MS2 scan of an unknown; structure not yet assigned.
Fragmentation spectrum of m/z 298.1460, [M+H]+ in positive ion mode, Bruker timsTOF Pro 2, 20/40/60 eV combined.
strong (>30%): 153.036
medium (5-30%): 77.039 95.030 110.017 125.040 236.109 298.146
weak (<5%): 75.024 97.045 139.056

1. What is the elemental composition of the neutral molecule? C15H20FNO4
2. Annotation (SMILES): COc1cc(C(=O)N2CCC(OCCO)CC2)ccc1F
